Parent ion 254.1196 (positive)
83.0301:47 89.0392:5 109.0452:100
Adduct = [M+H]+
Formula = C13H16FNO3
Groups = ester, alcohol, methoxy, tertiary amine, benzene ring, pyrrolidine, aryl fluoride
Smiles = OC1CC(C(=O)OC)N(Cc2cccc(F)c2)C1
Instrument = Bruker timsTOF Pro 2
Collision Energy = 60 eV
Ccs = 153.8
